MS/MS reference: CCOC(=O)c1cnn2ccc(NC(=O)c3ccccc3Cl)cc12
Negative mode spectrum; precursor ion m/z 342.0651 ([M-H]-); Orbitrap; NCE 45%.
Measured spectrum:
+++ [30-100%]: [230.0561]
++ [5-30%]: [113.0139 156.0195 157.0273 158.0351 184.0143 202.0248 342.0641]
+ [0-5%]: [41.9980 132.0559 314.0325]
